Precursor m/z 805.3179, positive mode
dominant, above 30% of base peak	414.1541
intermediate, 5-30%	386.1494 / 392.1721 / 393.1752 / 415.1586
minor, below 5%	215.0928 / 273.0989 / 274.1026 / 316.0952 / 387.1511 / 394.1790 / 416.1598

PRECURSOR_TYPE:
[2M+Na]+
What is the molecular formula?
C21H21N5O3
Propose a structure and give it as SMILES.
N1(C(=O)Cn2nnc(-c3cccc(C(=O)OC(C)C)c3)n2)CCc2ccccc21
MS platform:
Bruker timsTOF Pro 2
Energy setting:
40 eV
CCS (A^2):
272.4
